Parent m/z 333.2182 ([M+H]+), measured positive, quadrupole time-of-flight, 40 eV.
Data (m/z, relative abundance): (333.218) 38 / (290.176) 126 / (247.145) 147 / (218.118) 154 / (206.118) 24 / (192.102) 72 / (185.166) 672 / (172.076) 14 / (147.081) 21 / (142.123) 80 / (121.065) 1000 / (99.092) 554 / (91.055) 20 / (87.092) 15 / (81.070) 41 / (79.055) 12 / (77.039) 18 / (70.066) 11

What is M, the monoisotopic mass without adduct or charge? 332.2100. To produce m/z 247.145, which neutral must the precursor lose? C5H10O. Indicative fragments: 121.065 = methoxybenzyl; 91.055 = benzyl/tropylium. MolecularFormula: C19H28N2O3. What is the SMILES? c1cc(OC)ccc1CC(=O)N1CCN(CCC2CCCO2)CC1. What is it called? 2-(4-methoxyphenyl)-1-{4-[2-(oxolan-2-yl)ethyl]piperazin-1-yl}ethan-1-one.
